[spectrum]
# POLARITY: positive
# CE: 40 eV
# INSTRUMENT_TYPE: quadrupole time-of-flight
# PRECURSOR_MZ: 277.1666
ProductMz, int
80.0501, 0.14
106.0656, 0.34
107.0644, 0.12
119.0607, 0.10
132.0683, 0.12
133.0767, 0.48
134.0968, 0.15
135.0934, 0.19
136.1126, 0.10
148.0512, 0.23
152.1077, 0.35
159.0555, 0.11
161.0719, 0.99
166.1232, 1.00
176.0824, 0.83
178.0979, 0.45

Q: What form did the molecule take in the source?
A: [M+H]+
Q: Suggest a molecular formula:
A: C14H20N4O2
Q: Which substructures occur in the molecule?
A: amide, methoxy, tertiary amine, piperidine, pyrazole, alkyne
Q: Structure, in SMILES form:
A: COCC#CCN1CCCCC1c1[nH]ncc1C(N)=O
